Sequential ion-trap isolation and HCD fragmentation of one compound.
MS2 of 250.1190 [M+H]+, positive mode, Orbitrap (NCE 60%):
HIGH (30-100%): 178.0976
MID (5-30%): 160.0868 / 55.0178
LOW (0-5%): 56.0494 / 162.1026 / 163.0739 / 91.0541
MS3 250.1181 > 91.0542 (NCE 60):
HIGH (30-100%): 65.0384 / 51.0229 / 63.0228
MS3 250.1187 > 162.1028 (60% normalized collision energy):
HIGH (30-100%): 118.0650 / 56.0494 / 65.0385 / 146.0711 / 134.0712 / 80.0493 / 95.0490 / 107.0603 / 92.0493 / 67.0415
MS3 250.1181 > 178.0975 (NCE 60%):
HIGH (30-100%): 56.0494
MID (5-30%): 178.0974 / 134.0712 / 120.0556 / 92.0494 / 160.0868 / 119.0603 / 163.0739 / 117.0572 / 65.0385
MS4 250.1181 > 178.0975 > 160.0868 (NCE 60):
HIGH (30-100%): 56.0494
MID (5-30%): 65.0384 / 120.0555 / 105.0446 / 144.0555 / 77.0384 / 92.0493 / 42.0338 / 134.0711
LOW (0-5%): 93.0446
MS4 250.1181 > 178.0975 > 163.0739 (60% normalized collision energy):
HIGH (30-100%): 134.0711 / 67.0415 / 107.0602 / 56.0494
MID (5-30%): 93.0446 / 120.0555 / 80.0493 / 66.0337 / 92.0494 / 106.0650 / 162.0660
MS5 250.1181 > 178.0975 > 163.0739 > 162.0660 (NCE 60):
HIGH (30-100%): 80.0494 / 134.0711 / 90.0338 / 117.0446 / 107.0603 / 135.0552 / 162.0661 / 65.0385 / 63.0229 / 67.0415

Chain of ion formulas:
C12H16N3O3+ -(C3H4O3)-> C9H12N3+
C12H16N3O3+ -(C3H4O2)-> C9H12N3O+ -(H2O)-> C9H10N3+
C12H16N3O3+ -(C3H4O2)-> C9H12N3O+ -(CH3)-> C8H9N3O+ -(H)-> C8H8N3O+
Which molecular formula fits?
C12H15N3O3
Give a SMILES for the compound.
Cc1cc(=O)n(CCC(=O)O)c2nn(C)c(C)c12
